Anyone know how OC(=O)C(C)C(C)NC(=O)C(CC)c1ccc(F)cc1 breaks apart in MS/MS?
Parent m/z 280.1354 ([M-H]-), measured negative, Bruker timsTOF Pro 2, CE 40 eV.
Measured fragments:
strong (>30%): 116.0720 [C5H10NO2-]
medium (5-30%): 73.0303 [C3H5O2-] 121.0464 [C8H6F-] 137.0774 [C9H10F-]
weak (<5%): 135.0611 [C9H8F-]
CCS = 169.3
